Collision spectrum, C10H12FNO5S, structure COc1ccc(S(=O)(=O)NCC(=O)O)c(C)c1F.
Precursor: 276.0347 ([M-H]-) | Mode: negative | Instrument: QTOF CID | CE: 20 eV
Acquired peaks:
{"moz": [139.0570, 203.0186, 218.0296, 276.0353],
 "int": [16, 100, 12, 29],
 "assignment": ["C8H8FO-", "C8H8FO3S-", "C8H9FNO3S-", "C10H11FNO5S-"]}
Collision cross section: 157.3
